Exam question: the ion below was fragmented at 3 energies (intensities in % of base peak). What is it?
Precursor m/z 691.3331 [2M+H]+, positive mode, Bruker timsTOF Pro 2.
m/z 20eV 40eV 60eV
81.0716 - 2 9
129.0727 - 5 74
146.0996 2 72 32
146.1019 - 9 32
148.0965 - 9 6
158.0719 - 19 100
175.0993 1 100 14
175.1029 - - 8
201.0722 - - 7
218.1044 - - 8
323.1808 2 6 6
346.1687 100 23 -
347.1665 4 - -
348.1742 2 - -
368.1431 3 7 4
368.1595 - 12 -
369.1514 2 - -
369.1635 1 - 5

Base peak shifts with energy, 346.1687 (C17H24N5OS+) first, then 158.0719 (C9H8N3+) at the top of the ramp.
Assigned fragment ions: 346.1687 C17H24N5OS+; 175.0993 C9H11N4+; 158.0719 C9H8N3+; 146.0996 C7H16NS+; 129.0727 C7H13S+
What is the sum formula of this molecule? C17H23N5OS
Top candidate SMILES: CSC1CCCCC1NC(=O)NCc1cccc(-n2cncn2)c1
